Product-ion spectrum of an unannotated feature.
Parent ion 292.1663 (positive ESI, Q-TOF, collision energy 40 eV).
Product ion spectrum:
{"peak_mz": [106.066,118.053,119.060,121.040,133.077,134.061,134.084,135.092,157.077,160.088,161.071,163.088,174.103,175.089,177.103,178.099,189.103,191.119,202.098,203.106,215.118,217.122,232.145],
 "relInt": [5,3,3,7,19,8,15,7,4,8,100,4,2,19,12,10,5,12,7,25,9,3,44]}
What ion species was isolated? [M+H]+. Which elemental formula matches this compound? C15H21N3O3. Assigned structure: c1cc(NC2CC2)ncc1C(=O)NC(C)(CC)C(=O)OC.
